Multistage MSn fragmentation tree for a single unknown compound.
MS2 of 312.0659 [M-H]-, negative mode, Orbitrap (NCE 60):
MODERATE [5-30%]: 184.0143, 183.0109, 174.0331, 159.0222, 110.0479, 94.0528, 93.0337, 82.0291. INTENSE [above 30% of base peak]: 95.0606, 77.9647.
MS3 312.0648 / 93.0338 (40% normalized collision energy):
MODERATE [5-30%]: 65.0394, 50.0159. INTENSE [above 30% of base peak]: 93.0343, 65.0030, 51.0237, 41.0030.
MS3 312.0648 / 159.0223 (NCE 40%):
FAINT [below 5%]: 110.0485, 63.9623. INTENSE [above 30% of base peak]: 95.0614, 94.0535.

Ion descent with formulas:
C12H14N3O5S-, minus C6H9N3O4S gives C6H5O-
C12H14N3O5S-, minus C7H7NO3 gives C5H7N2O2S-
FORMULA: C12H15N3O5S
SMILES: Cc1n[nH]c(C)c1S(=O)(=O)NCc1cc(C(=O)O)c(C)o1
